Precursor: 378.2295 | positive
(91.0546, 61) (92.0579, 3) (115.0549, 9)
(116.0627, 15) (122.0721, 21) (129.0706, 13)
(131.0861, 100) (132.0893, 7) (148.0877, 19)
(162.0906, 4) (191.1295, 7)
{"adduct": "[M+H]+", "formula": "C22H27N5O", "fragments": "191.1295 C10H15N4+, 148.0877 C8H10N3+, 131.0861 C10H11+, 129.0706 C10H9+, 122.0721 C6H8N3+, 116.0627 C9H8+, 115.0549 C9H7+, 91.0546 C7H7+", "smiles": "O=C1C(N2CCN(c3cnccn3)CC2)CCN1C1CCCc2ccccc21", "instrument": "Bruker timsTOF Pro 2", "collision_energy": "60 eV", "ccs": "197.0"}
